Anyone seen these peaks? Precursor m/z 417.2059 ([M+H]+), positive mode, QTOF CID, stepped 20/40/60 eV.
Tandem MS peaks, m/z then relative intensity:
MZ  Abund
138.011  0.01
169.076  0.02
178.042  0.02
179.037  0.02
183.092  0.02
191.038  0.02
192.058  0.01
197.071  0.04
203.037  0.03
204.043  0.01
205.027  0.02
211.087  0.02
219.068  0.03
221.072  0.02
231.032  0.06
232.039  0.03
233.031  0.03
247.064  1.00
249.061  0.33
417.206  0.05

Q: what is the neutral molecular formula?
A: C22H29ClN4O2
Q: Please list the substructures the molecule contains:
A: amide; benzene ring; piperidine; pyrazole; aryl chloride
Q: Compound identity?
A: 1-(3-chlorophenyl)-N-[1-(2-methylpropanoyl)piperidin-4-yl]-5-(propan-2-yl)-1H-pyrazole-4-carboxamide
Q: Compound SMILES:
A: CC(C)C(=O)N1CCC(NC(=O)c2cnn(-c3cccc(Cl)c3)c2C(C)C)CC1
